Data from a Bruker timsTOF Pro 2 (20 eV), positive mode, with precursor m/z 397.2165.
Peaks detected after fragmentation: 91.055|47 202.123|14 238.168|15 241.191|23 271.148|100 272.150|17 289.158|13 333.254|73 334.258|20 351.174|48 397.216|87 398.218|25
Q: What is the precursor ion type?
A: [M+H]+
Q: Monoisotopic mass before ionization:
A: 396.2083
Q: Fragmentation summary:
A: 351.174 C18H27N2O3S+, 289.158 C13H25N2O3S+, 271.148 C13H23N2O2S+, 241.191 C13H25N2O2+, 91.055 C7H7+
Q: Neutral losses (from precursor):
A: C2H6O (ethanol) to 351.174
Q: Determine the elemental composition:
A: C20H32N2O4S
Q: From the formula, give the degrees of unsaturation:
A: 6
Q: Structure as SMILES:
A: CCOCC(NC(=O)C1CCN(S(=O)(=O)Cc2ccccc2)CC1)C(C)C
Q: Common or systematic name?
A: N-(1-ethoxy-3-methylbutan-2-yl)-1-phenylmethanesulfonylpiperidine-4-carboxamide
